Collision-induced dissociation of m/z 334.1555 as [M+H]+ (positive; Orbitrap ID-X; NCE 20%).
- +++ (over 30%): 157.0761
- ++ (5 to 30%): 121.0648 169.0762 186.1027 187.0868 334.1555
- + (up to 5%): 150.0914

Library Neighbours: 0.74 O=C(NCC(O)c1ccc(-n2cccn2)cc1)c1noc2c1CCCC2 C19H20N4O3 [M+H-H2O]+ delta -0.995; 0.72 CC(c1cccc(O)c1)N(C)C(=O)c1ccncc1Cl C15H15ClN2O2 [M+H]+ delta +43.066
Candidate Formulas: C13H19N9S (-0.6 ppm), C11H21FN7O2P (+1.2 ppm), C14H25Cl2N5 (-1.4 ppm), C20H19N3O2 (+1.5 ppm), C11H25ClFN3O5 (+4.6 ppm); 25 CHNOPSFCl formulas within 5 ppm
Formula: C20H19N3O2
Smiles: COc1ccc(CC(=O)N2CC(c3cnc4ccccc4n3)C2)cc1
